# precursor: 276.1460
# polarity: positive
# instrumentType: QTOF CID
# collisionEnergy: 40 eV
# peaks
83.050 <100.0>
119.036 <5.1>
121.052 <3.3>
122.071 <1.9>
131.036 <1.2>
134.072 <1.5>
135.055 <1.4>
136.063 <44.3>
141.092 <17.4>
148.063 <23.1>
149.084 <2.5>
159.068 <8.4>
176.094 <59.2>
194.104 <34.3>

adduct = [M+H]+
candidate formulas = C13H17N5O2 (+1.8 ppm), C13H25NOS2 (+3.5 ppm), C7H19F2N5O4 (-6.5 ppm); 11 CHNOPSFCl formulas within 10 ppm
formula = C13H17N5O2
precursor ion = C13H18N5O2+
groups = ester, imidazole, pyrimidine
smiles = CC1CC1C(=O)OCCCn1cnc2c(N)ncnc21
